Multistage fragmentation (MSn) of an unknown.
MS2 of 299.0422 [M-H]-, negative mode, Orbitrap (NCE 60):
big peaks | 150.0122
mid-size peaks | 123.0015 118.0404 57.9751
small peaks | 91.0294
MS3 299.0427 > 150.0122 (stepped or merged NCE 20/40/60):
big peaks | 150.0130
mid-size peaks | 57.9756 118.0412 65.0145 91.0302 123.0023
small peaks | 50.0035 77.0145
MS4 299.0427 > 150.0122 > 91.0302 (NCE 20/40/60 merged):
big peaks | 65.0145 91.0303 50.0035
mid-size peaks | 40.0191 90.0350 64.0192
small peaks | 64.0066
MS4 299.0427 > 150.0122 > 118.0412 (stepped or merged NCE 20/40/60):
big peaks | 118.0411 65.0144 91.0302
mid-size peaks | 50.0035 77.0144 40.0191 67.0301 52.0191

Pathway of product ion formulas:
C14H11N4S2- -(C8H7NS)-> C6H4N3S- -(CHNS)-> C5H3N2-
C14H11N4S2- -(C8H7NS)-> C6H4N3S- -(S)-> C6H4N3-
FORMULA: C14H12N4S2
SMILES: Cc1ccc(NC(=S)Nc2ccc3nsnc3c2)cc1
